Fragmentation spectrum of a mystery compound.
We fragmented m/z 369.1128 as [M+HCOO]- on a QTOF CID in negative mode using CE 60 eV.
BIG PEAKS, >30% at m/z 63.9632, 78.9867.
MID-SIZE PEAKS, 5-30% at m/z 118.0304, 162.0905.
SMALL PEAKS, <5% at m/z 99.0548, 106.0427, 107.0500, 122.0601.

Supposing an [M+HCOO]- ion, M works out to 369.1128 - 44.9982 = 324.1146 Da.
61 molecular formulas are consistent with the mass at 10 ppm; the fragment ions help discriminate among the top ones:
C15H20N2O4S +0.7 ppm, 100%
C16H16N6S -3.5 ppm, 100%
C16H21FN2S2 +4.9 ppm, 100%
Coverage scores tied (C15H20N2O4S, C16H16N6S); formula set to C15H20N2O4S (+0.7 ppm, RDBE 7).
Subformula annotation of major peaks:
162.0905 C10H12NO-, loss of C6H9NO5S
118.0304 C7H4NO-, loss of C9H17NO5S
107.0500 C7H7O-, loss of C9H14N2O5S
99.0548 C4H7N2O-, loss of C12H14O5S
78.9867 CH3O2S-, loss of C15H18N2O4
63.9632 O2S-, loss of C16H21N2O4
Fragment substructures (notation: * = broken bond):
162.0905 *NCc1ccccc1OCC=C
118.0304 *NCc1ccccc1O*
The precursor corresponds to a C15H20N2O4S species with structure C=CCOc1ccccc1CNC(=O)NC1CCS(=O)(=O)C1.
